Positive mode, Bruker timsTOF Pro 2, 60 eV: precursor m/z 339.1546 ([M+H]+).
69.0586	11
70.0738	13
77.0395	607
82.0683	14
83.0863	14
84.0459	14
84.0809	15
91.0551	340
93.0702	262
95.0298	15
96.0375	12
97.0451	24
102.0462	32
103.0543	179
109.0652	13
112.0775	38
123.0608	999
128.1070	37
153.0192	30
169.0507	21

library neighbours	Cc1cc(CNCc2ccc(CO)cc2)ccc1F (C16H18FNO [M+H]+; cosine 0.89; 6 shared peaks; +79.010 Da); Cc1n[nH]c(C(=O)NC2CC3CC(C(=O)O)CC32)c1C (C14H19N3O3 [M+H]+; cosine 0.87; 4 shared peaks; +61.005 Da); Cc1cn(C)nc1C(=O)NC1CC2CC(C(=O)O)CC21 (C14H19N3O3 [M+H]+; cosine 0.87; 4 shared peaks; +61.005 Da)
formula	C17H23FN2O2S
fragments	123.0608 C8H8F+, 103.0543 C8H7+, 93.0702 C7H9+
smiles	C(SC)c1cc(F)ccc1CNC(=O)N1C2CCC1CC(O)C2
